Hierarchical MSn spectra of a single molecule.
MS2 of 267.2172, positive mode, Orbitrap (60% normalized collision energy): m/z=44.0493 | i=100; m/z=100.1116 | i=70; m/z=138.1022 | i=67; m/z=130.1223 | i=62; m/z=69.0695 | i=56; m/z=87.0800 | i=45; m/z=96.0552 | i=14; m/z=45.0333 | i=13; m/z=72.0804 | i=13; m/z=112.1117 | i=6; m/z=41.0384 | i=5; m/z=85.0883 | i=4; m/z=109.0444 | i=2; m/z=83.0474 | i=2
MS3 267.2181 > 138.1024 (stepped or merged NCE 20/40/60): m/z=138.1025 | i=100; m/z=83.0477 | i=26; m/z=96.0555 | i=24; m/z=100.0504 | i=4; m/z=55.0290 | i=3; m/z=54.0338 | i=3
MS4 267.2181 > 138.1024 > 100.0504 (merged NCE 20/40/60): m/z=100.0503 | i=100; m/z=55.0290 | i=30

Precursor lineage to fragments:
C14H27N4O+ -(C7H15NO)-> C7H12N3+
Question: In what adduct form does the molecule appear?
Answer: [M+H]+
Question: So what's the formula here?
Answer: C14H26N4O
Question: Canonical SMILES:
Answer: CC(N(C)Cc1nnc2n1CCCCC2)C(C)(C)O
